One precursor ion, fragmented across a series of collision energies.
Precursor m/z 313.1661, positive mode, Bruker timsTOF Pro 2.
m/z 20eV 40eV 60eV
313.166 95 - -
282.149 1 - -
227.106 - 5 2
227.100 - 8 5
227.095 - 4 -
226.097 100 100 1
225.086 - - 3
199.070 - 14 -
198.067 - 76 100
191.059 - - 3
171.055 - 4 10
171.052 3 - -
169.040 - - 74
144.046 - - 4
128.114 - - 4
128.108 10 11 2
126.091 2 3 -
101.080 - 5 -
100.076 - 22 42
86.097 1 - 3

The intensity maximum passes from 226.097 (C13H12N3O+) at low energy to 198.067 (C11H8N3O+) at high energy.
{"adduct": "[M+H]+", "formula": "C17H20N4O2", "smiles": "c1ccc2c(c1)oc1c(NCCCN3CCOCC3)ncnc12"}
